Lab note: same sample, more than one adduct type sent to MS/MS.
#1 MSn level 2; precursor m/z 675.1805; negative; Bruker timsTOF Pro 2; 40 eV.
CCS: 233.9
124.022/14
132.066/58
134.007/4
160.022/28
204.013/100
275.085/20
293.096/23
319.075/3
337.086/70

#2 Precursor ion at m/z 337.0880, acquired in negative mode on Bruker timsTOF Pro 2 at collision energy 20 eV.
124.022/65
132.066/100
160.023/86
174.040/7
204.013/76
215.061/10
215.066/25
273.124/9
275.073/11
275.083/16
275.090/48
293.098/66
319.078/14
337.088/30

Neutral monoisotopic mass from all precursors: 338.0939 from 675.1805 as [2M-H]-, 338.0953 from 337.0880 as [M-H]-.
FORMULA: C15H18N2O5S
FRAGMENTS: from the [2M-H]- precursor, 337.086 C15H17N2O5S-; 204.013 C10H6NO2S-; 134.007 C7H4NS-; 132.066 C5H10NO3-; 124.022 C6H6NS-
SMILES: COCCN(CC(=O)O)C(=O)CC1Sc2ccccc2NC1=O
